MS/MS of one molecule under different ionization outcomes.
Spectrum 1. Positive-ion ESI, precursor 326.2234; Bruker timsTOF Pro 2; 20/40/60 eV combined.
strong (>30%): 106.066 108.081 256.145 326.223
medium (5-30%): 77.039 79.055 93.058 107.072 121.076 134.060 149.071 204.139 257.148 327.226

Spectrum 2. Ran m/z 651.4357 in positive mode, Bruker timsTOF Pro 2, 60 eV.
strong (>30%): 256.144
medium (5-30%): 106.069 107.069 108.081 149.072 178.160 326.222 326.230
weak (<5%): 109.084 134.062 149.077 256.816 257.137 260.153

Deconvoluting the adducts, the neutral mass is 325.2161 from 326.2234 as [M+H]+, 325.2142 from 651.4357 as [2M+H]+.
1. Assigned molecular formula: C20H27N3O
2. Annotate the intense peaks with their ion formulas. from the [2M+H]+ precursor, 178.160 C12H20N+; 149.072 C8H9N2O+; 108.081 C7H10N+
3. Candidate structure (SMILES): Cc1cnccc1CNC(=O)c1cccc(NC(C)C(C)C)c1C
